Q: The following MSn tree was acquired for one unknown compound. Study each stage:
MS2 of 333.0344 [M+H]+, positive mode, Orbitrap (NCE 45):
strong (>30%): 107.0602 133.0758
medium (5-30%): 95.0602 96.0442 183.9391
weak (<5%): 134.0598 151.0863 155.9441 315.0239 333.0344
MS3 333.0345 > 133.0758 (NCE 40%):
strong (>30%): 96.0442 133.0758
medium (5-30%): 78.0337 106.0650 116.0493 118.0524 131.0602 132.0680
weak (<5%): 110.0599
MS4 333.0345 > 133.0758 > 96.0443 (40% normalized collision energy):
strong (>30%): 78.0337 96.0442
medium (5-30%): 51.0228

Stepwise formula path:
C14H14BrN4O+ -(C6H5BrN2O)-> C8H9N2+
{"formula": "C14H13BrN4O", "smiles": "O=C(NC1CN(c2ccccn2)C1)c1cncc(Br)c1"}
